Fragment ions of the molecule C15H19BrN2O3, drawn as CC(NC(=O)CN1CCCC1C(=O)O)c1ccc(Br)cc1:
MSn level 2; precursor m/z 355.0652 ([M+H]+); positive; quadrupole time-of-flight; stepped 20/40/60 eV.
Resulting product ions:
high (30-100%): m/z 182.981 [C8H8Br+] / 173.093 [C7H13N2O3+] / 128.071 [C6H10NO2+] / 127.087 [C6H11N2O+] / 104.062 [C8H8+] / 100.076 [C5H10NO+]
mid (5-30%): m/z 309.060 [C14H18BrN2O+]
CCS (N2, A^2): 180.2
